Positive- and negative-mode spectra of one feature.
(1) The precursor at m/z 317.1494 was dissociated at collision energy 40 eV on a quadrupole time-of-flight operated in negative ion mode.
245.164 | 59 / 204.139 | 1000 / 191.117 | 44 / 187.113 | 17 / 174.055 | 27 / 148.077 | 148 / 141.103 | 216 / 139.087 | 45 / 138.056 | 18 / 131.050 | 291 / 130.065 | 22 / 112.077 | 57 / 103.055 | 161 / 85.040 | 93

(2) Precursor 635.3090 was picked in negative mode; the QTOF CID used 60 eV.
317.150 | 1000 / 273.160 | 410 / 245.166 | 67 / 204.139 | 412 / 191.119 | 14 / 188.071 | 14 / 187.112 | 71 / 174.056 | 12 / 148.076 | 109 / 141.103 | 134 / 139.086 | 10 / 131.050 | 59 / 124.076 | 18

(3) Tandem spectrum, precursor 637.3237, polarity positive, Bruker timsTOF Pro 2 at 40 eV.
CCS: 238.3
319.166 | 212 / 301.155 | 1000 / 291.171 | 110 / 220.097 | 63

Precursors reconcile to 318.1567 from 317.1494 as [M-H]-; 318.1581 from 635.3090 as [2M-H]-; 318.1582 from 637.3237 as [2M+H]+.
1. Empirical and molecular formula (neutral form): C17H22N2O4
2. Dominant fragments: from the [2M-H]- precursor, 317.150 C17H21N2O4-; 273.160 C16H21N2O2-; 204.139 C13H18NO-; 148.076 C9H10NO-; 141.103 C7H13N2O-
3. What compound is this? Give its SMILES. CC(C)C1C(=O)NCCN1C(=O)CCc1ccc(C(=O)O)cc1
